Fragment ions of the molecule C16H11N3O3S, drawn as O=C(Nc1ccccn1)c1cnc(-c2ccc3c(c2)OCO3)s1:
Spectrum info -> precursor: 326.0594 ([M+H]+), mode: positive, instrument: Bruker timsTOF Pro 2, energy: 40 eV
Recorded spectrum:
S [above 30% of base peak]: 204.012 [C10H6NO2S+]
M [5-30%]: 147.032 148.022 [C8H6NS+] 176.017 [C9H6NOS+] 206.027 [C10H8NO2S+] 232.007 [C11H6NO3S+]
W [below 5%]: 78.034 [C5H4N+] 121.040 [C6H5N2O+] 308.049 [C16H10N3O2S+]
CCS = 176.8
